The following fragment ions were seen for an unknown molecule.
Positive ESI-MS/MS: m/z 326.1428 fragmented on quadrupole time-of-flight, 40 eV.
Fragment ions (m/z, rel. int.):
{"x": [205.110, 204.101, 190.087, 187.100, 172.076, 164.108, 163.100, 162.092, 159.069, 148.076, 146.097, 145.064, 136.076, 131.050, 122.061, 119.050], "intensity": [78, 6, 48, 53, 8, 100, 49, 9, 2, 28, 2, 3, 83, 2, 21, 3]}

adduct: [M+H]+
formula: C16H23NO4S
smiles: c1ccc2c(c1O)N(C(=O)CS(=O)(=O)CC(C)C)CCC2C
